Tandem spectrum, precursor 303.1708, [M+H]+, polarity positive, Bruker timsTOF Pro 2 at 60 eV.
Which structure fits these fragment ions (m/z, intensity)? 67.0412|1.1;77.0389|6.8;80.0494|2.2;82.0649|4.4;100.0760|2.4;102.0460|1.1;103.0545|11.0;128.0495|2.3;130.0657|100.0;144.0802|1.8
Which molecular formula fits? C17H22N2O3
Suggested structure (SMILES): COC1CC(CO)N(C(=O)CCc2ccc3[nH]ccc3c2)C1
